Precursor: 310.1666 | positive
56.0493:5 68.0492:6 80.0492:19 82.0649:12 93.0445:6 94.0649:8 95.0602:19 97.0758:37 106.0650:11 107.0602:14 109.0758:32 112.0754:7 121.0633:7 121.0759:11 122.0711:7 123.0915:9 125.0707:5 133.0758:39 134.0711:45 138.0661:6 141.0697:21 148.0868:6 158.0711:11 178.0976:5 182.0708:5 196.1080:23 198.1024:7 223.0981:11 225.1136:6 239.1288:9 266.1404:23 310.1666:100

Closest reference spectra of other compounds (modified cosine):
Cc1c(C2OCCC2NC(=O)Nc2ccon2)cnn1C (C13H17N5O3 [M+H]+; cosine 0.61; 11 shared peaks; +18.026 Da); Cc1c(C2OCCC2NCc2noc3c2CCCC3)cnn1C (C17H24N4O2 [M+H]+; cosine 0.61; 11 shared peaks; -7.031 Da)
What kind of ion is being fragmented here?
[M+H]+
Monoisotopic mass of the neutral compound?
309.1590
Formulas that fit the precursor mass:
C9H21ClFN9 (+0.2 ppm), C17H19N5O (+1.2 ppm), C14H20FN5O2 (-2.5 ppm), C17H27NS2 (+2.7 ppm), C16H24ClN3O (-4.7 ppm); 10 CHNOPSFCl formulas within 5 ppm
Formula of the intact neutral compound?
C17H19N5O
Product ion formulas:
266.1404 C15H16N5+; 225.1136 C13H13N4+; 223.0981 C13H11N4+
Moieties:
benzene ring; morpholine; pyrimidine
Give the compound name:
4-[5-methyl-2-(4-methylphenyl)-[1,2,4]triazolo[1,5-a]pyrimidin-7-yl]morpholine
Report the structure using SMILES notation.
Cc1ccc(-c2nc3nc(C)cc(N4CCOCC4)n3n2)cc1
Instrument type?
Orbitrap ID-X
CE:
60% (normalized)
